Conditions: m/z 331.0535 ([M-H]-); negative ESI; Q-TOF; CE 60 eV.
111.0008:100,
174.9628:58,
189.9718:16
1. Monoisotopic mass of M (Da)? 332.0598
2. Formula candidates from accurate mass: C13H23Cl2FS2 (+1.7 ppm), C13H17ClN2O4S (+3.1 ppm), C16H14Cl2N4 (+3.7 ppm), C11H19ClFO6P (+4.8 ppm); 104 CHNOPSFCl formulas within 10 ppm
3. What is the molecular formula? C13H17ClN2O4S
4. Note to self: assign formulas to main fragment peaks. 189.9718 C6H5ClNO2S-, 174.9628 C6H4ClO2S-, 111.0008 C6H4Cl-
5. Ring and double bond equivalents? 6
6. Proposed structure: OC(=O)C(C)N1CCN(S(=O)(=O)c2ccc(Cl)cc2)CC1
7. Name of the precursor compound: 2-[4-(4-chlorobenzenesulfonyl)piperazin-1-yl]propanoic acid
